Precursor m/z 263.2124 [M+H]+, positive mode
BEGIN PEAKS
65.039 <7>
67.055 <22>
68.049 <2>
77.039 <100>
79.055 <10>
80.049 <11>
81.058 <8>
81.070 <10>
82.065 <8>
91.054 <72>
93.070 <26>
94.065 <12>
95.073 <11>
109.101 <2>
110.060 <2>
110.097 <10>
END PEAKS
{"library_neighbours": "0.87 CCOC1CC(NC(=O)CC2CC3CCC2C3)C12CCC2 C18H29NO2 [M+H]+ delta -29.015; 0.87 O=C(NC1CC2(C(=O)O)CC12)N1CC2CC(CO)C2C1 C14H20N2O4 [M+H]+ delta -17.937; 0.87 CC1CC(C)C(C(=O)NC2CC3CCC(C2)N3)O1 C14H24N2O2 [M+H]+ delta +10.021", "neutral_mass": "262.2045", "candidate_formulas": "C13H27FN2O2 (-2.0 ppm), C16H26N2O (+2.3 ppm), C14H31O2P (-4.0 ppm), C15H31ClO (-4.7 ppm), C9H23FN8 (+8.2 ppm)", "formula": "C16H26N2O", "fragments": "95.073 C6H9N+; 94.065 C6H8N+; 93.070 C7H9+; 91.054 C7H7+; 81.070 C6H9+; 80.049 C5H6N+; 77.039 C6H5+; 67.055 C5H7+", "smiles": "C12CCCCC1CC2NC(=O)C1(N)CC2(CCC2)C1", "name": "rac-2-amino-N-[(1R,6R,7S)-bicyclo[4.2.0]octan-7-yl]spiro[3.3]heptane-2-carboxamide", "instrument": "Bruker timsTOF Pro 2", "collision_energy": "60 eV", "ccs": "170.1"}
